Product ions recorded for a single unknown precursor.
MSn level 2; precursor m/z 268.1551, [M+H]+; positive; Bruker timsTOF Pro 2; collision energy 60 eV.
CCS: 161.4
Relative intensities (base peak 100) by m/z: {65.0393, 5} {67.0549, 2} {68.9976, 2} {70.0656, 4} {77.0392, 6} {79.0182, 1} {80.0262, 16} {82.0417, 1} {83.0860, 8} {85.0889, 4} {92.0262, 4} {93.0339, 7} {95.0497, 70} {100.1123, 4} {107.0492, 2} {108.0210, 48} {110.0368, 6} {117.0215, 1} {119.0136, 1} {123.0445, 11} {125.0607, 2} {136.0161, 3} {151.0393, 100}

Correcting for [M+H]+, the parent compound comes out at 268.1551 - 1.0073 = 267.1478 Da.
My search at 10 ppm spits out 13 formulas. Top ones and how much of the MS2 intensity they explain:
C14H21NO4 +2.9 ppm, 99%
C9H22ClN5O2 +6.1 ppm, 48%
C12H18FN5O -6.4 ppm, 44%
C7H18FN7O3 +8.6 ppm, 65%
The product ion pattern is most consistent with C14H21NO4 (mass error +2.9 ppm, RDBE 5).
Product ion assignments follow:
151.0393 C8H7O3+, loss of C6H15NO
123.0445 C7H7O2+, loss of C7H15NO2
108.0210 C6H4O2+, loss of C8H18NO2
95.0497 C6H7O+, loss of C8H15NO3
93.0339 C6H5O+, loss of C8H17NO3
83.0860 C6H11+, loss of C8H11NO4
80.0262 C5H4O+, loss of C9H18NO3
The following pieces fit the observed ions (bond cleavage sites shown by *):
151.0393 *C(=O)c1ccc(OC)cc1O
123.0445 *c1ccc(OC)cc1O
108.0210 *Oc1ccc(*)c(O)c1
95.0497 *c1ccc(*)c(O)c1
Output: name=2-hydroxy-N-(3-hydroxy-2,3-dimethylbutan-2-yl)-4-methoxybenzamide; formula=C14H21NO4; smiles=COc1ccc(C(=O)NC(C)(C)C(C)(C)O)c(O)c1
